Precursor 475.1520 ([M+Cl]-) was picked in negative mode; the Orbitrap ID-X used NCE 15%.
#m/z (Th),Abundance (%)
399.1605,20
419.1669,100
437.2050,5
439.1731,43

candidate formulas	C24H23F3N4O (+0.5 ppm), C24H31F3S2 (+1.5 ppm), C16H30F2N6O2S2 (-3.1 ppm), C19H26F2N6O2S (+4.5 ppm); 96 CHNOPSFCl formulas within 5 ppm
formula	C24H23F3N4O
neutral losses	ClH (hydrogen chloride) to 439.1731
smiles	c1cc(-c2cc(F)ccc2F)c(C(=O)Nc2ccc(C(C)C)nc2)c(N2CCC(F)C2)n1
name	Nav1.1 activator 1
